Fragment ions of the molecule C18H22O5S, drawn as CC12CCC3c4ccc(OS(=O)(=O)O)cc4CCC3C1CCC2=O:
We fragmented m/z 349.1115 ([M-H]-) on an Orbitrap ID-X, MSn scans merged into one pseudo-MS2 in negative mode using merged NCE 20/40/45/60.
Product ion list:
79.957 5 O3S-
145.065 45 C10H9O-
159.081 6 C11H11O-
183.081 4
253.122 2 C17H17O2-
269.153 100 C18H21O2-
349.110 30 C18H21O5S-
